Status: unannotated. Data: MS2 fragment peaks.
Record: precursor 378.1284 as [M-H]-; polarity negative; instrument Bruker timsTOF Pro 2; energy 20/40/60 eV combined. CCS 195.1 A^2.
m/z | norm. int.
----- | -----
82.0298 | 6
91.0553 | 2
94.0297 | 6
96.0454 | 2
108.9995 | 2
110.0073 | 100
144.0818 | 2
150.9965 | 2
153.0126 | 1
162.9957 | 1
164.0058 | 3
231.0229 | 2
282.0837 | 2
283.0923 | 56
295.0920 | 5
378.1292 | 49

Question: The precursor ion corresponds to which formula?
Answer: C21H20N3O2S-
Question: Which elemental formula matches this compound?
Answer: C21H21N3O2S
Question: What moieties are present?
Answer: amide, thioether, benzene ring, pyridine
Question: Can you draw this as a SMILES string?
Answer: Cc1cc(CSc2ncccc2C(=O)NC2CCCc3ccccc32)no1
